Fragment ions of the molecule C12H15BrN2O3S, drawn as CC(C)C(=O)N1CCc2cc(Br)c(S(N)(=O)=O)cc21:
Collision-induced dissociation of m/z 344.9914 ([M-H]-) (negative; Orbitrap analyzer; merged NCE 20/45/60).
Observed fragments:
344.9909 : 100 "C12H14BrN2O3S-", 78.9185 : 84 "Br-", 195.0234 : 44 "C8H7N2O2S-", 77.9652 : 40 "NO2S-", 274.9489 : 8 "C8H8BrN2O2S-", 116.0504 : 6, 131.0613 : 5, 79.9808 : 5 "H2NO2S-", 196.0313 : 4 "C8H8N2O2S-"
